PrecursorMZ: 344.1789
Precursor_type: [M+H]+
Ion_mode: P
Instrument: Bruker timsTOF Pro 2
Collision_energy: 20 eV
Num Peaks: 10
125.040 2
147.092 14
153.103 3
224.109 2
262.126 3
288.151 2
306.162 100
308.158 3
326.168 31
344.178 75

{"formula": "C16H23F2N3O3", "smiles": "Cn1cc(C2CN(C(=O)C(F)(F)C3(O)CCCC3)CC2CO)cn1"}
